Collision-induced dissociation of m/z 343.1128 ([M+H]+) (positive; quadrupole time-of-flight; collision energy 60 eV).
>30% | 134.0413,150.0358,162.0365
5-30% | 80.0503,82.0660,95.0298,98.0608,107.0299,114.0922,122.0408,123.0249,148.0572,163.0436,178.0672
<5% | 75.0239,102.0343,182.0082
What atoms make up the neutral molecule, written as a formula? C15H19FN2O4S. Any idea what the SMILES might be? c1cc(F)c2c(S(=O)(=O)N3CC(OC)CC3COC)c[nH]c2c1.
